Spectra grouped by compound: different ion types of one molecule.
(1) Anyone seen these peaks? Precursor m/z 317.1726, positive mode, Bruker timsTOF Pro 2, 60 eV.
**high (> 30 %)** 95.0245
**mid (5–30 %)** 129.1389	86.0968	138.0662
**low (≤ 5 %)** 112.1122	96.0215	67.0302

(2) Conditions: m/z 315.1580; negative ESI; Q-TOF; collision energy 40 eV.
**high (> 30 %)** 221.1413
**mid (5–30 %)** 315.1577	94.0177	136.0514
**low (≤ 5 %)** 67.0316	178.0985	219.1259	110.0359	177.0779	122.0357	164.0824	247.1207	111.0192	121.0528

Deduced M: 316.1653 from 317.1726 as [M+H]+, 316.1653 from 315.1580 as [M-H]-.
formula: C15H20N6O2
fragments: from the [M-H]- precursor, 221.1413 C11H17N4O-, 178.0985 C9H12N3O-, 136.0514 C6H6N3O-, 67.0316 C3H3N2-
smiles: CCCC1CN(C(=O)c2cn[nH]c2)CCN1C(=O)c1cn[nH]c1
